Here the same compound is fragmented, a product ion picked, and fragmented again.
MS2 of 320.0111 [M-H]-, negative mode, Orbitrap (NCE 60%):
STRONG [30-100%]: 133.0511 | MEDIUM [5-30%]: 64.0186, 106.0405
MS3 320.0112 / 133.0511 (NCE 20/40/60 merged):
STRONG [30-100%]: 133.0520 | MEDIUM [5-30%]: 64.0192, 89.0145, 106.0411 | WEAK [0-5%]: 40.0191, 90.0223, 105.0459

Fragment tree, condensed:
C13H8Cl2N5O-, minus C7H3Cl2NO gives C6H5N4-
Which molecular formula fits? C13H9Cl2N5O. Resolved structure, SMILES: Cc1nnc2ccc(C(=O)Nc3cccc(Cl)c3Cl)nn12. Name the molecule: N-(2,3-Dichlorophenyl)-3-methyl-[1,2,4]triazolo[4,3-b]pyridazine-6-carboxamide.
